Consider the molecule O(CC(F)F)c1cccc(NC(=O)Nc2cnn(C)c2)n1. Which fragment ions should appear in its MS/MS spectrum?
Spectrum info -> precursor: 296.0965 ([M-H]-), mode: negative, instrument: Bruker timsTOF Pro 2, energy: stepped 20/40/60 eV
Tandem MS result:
strong (>30%): 173.053 [C7H7F2N2O-] 133.041 [C7H5N2O-]
medium (5-30%): 153.044
weak (<5%): 91.030 [C5H3N2-]
CCS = 169.3
